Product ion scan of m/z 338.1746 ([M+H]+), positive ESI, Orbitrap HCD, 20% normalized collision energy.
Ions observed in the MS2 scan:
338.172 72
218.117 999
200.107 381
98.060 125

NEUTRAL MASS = 337.1678
FORMULA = C21H23NO3
FRAGMENTS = 218.117 C13H16NO2+; 200.107 C13H14NO+; 98.060 C5H8NO+
SMILES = CN1C(CC(=O)c2ccccc2)CC(O)C1CC(=O)c1ccccc1
